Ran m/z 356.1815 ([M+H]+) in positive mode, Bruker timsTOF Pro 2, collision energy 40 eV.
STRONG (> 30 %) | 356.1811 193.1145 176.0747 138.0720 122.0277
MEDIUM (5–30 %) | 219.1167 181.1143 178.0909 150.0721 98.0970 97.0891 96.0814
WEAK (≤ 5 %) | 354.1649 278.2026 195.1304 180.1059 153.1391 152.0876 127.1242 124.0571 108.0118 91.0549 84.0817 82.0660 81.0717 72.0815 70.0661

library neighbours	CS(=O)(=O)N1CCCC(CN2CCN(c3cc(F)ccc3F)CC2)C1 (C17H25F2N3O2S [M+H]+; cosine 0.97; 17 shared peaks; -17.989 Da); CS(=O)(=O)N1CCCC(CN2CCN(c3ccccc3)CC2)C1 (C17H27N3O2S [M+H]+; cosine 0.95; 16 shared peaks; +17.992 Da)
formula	C17H26FN3O2S
fragments	193.1145 C11H14FN2+, 176.0747 C7H14NO2S+, 138.0720 C8H9FN+, 122.0277 C3H8NO2S+, 98.0970 C6H12N+
smiles	CS(=O)(=O)N1CCCC(CN2CCN(c3ccccc3F)CC2)C1
